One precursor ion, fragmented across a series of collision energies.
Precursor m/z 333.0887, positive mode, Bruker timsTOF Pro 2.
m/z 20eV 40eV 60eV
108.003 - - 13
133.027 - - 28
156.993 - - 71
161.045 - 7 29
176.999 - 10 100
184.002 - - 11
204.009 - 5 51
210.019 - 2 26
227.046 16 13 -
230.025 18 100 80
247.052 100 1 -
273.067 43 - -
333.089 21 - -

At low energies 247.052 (C10H10F3N2S+) dominates the spectrum; 176.999 (C7H4F3S+) does so at high energies.
{"adduct": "[M+H]+", "fragments": "273.067 C12H12F3N2S+, 247.052 C10H10F3N2S+, 230.025 C10H7F3NS+, 210.019 C10H6F2NS+, 204.009 C8H5F3NS+, 184.002 C8H4F2NS+, 176.999 C7H4F3S+", "formula": "C14H15F3N2O2S", "smiles": "COC(C)C(=O)Nc1cc(C(F)(F)F)ccc1SCCC#N"}
